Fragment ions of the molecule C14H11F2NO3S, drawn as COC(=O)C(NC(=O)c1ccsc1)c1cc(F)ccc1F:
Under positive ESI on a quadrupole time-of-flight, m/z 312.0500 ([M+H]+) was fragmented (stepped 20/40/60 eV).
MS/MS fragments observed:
Mass      INTENSITY
-------------------
110.9902  100
82.9951   9
112.9868  6
252.0292  4
CCS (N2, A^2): 163.2
